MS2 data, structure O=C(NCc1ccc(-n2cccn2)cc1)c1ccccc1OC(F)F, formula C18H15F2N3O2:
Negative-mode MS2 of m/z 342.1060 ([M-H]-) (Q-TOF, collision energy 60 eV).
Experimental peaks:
m/z 93.0346, intensità 100 C6H5O-
m/z 143.0616, intensità 9 C9H7N2-
m/z 118.0301, intensità 8 C7H4NO-
m/z 121.0293, intensità 3 C7H5O2-
m/z 233.0721, intensità 2
Collision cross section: 192.4
